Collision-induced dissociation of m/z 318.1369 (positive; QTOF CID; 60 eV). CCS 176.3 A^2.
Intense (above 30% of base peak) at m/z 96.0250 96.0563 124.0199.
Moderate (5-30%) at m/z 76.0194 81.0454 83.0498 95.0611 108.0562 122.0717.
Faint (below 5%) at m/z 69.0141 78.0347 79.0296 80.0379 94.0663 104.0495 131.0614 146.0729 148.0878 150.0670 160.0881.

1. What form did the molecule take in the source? [M+H]+
2. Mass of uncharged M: 317.1288
3. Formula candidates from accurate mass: C9H22Cl2FN7 (-0.5 ppm), C15H16FN5O2 (+2.6 ppm), C11H21F2NO7 (+3.2 ppm), C12H22F3NO3S (+7.5 ppm); 42 CHNOPSFCl formulas within 10 ppm
4. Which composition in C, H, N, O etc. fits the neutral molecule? C15H16FN5O2
5. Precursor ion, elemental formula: C15H17FN5O2+
6. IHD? 10
7. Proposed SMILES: O=C(NC1CCOCC1Nc1ccncn1)c1ccncc1F
8. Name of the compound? 3-fluoro-N-[(3S,4S)-3-[(pyrimidin-4-yl)amino]oxan-4-yl]pyridine-4-carboxamide
